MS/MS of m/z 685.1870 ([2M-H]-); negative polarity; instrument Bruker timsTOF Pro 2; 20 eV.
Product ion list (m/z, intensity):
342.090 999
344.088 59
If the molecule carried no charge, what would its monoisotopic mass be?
343.0975
What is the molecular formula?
C19H18ClNO3
rdbe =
11
